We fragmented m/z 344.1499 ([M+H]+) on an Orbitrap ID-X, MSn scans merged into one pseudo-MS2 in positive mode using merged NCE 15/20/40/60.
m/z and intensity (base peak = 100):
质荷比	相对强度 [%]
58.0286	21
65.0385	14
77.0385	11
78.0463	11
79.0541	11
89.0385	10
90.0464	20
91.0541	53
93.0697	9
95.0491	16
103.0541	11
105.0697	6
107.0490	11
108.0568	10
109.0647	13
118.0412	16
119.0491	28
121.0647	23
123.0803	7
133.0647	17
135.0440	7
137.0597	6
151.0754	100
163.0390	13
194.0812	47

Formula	C19H21NO5
Groups	carboxylic acid; amide; alcohol; methoxy; benzene ring
Smiles	COc1ccc(C(CO)N(C)C(=O)c2cc(C(=O)O)ccc2C)cc1
